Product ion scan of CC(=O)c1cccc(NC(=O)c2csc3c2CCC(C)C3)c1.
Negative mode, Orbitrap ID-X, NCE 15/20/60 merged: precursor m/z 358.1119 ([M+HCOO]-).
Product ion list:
151.0578,0.72
160.0397,0.11
312.1064,1.00
